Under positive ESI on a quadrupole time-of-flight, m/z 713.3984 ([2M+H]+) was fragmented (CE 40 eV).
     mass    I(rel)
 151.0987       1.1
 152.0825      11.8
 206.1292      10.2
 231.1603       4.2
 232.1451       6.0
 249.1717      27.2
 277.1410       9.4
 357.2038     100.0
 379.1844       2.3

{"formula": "C18H24N6O2", "fragments": "357.2038 C18H25N6O2+, 277.1410 C12H17N6O2+, 249.1717 C13H21N4O+, 206.1292 C11H16N3O+, 152.0825 C7H10N3O+", "smiles": "C(=O)(c1[nH]ncc1C)N1CCN(C(=O)c2[nH]ncc2C)C2CCCCC21"}
